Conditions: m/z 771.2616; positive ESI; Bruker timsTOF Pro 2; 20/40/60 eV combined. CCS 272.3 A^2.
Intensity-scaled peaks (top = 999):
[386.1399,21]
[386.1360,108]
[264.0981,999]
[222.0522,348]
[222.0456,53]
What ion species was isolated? [2M+H]+. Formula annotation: C19H19N3O6. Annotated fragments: 386.1360 C19H20N3O6+, 264.0981 C12H14N3O4+, 222.0522 C9H8N3O4+. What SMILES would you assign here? CC1=C(C(=O)OC(C)C)C(c2ccc3c(c2)OCO3)c2c([nH]c(=O)[nH]c2=O)N1.
